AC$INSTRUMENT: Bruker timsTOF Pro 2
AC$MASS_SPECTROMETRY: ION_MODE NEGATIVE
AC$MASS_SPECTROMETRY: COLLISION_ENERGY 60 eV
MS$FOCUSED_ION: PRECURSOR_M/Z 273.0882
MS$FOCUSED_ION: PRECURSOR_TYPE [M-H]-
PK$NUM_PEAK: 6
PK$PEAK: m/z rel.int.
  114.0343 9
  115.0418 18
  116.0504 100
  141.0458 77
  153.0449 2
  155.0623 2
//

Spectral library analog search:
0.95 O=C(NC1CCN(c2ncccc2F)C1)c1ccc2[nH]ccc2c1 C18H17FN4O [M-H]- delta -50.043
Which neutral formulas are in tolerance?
C14H14N2O4 (+0.4 ppm), C8H15N6O3P (+4.2 ppm), C8H16F2N2O6 (-7.9 ppm); 33 CHNOPSFCl formulas within 10 ppm
Elemental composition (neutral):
C14H14N2O4
Give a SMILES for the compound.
O=C(O)C1CN(C(=O)c2cccc3cc[nH]c23)CCO1
